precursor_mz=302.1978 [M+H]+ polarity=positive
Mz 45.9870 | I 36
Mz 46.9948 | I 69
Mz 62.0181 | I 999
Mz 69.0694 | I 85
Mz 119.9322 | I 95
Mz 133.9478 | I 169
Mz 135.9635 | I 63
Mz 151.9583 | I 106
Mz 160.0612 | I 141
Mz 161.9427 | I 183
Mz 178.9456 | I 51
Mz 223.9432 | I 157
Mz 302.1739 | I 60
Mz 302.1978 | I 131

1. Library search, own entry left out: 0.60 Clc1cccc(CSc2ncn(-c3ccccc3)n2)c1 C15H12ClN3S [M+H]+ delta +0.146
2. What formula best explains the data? C16H23N5O
3. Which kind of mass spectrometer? Orbitrap ID-X
4. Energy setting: 30% (normalized)
